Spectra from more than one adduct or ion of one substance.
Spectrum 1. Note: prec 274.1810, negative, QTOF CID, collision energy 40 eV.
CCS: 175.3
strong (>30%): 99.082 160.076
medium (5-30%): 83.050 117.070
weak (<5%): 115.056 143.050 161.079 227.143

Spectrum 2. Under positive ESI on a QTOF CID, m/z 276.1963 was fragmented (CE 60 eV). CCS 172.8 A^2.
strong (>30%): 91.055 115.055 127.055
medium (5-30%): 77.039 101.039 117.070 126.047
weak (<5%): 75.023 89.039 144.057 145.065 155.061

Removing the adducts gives 275.1883 from 274.1810 as [M-H]-; 275.1890 from 276.1963 as [M+H]+.
Composition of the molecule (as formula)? C17H25NO2
Peak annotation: from the [M+H]+ precursor, 127.055 C10H7+; 117.070 C9H9+; 115.055 C9H7+; 91.055 C7H7+; 77.039 C6H5+
SMILES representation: CCC(CC)(CO)CNC(=O)C1CC1c1ccccc1
Give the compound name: (1S,2S)-N-(2,2-diethyl-3-hydroxypropyl)-2-phenylcyclopropane-1-carboxamide
